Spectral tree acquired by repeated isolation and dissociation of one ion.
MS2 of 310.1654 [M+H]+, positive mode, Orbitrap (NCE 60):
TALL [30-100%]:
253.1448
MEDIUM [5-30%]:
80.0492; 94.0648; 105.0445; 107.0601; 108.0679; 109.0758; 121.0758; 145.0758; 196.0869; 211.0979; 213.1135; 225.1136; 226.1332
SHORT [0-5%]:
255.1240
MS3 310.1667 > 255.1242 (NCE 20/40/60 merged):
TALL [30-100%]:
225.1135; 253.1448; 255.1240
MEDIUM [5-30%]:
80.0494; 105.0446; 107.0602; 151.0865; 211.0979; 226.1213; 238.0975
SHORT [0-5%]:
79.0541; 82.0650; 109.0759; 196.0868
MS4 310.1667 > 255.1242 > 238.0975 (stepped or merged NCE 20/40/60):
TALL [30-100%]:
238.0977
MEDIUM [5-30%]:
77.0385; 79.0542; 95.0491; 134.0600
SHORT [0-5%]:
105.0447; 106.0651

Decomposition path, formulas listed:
C17H20N5O+ -(C3H5N)-> C14H15N4O+ -(H3N)-> C14H12N3O+
{"formula": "C17H19N5O", "smiles": "CC1=NOC(CNc2nc(-c3cccnc3)nc3c2CCC3)C1"}
